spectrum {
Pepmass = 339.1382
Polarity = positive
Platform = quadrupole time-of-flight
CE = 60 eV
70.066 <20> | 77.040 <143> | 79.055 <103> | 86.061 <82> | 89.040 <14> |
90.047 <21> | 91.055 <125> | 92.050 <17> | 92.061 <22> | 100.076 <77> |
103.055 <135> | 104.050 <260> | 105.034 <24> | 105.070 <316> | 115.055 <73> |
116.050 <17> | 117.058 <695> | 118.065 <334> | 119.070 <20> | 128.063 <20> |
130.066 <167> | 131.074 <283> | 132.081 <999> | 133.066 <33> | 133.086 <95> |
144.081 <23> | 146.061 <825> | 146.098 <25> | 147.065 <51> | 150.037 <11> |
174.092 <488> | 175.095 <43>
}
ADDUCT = [M+H]+
NEUTRAL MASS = 338.1300
CANDIDATE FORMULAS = C11H17F3N6O3 (-1.5 ppm), C16H22N2O4S (+2.6 ppm), C18H20F2O4 (-6.0 ppm), C18H23ClO4 (+7.2 ppm); 68 CHNOPSFCl formulas within 10 ppm
FORMULA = C16H22N2O4S
FRAGMENTS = 146.061 C9H8NO+; 132.081 C9H10N+; 117.058 C8H7N+
SMILES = CC(=O)N1CCCc2ccc(S(=O)(=O)N3CCOCC3C)cc21
NAME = 1-(7-{[(3R)-3-methylmorpholin-4-yl]sulfonyl}-1,2,3,4-tetrahydroquinolin-1-yl)ethan-1-one
